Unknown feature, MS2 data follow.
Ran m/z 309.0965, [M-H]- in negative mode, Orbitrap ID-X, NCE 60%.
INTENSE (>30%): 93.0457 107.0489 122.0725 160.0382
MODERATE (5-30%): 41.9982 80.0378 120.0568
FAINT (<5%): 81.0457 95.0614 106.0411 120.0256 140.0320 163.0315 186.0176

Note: [M-H]- assumed; M = 309.0965 + 1.0073 = 310.1038 Da.
formula_candidates=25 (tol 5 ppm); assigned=C14H13F3N4O; error=-1.2 ppm; rdbe=9
What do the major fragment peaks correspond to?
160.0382 C7H5F3N-, loss of C7H7N3O
140.0320 C7H4F2N-, loss of C7H8FN3O
122.0725 C6H8N3-, loss of C8H4F3NO
120.0568 C6H6N3-, loss of C8H6F3NO
120.0256 C7H3FN-, loss of C7H9F2N3O
107.0489 C5H5N3-, loss of C9H7F3NO
93.0457 C5H5N2-, loss of C9H7F3N2O
80.0378 C4H4N2-, loss of C10H8F3N2O
41.9982 CNO-, loss of C13H12F3N3; cyanate
Best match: N-[2-(TRIFLUOROMETHYL)PHENYL]-1H,4H,5H,6H,7H-IMIDAZO[4,5-C]PYRIDINE-5-CARBOXAMIDE (C14H13F3N4O), SMILES O=C(Nc1ccccc1C(F)(F)F)N1CCc2nc[nH]c2C1
